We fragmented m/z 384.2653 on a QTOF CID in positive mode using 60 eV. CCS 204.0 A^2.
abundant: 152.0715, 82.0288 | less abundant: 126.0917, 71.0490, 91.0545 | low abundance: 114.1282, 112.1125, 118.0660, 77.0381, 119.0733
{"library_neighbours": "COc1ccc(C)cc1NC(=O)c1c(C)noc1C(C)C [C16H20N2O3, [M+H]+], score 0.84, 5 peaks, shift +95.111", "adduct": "[M+H]+", "formula": "C23H33N3O2", "diagnostic_ions": "91.0545 = benzyl/tropylium", "smiles": "Cc1noc(C(C)C)c1C(=O)NCc1ccc(CN2CC(C)CC(C)C2)cc1"}
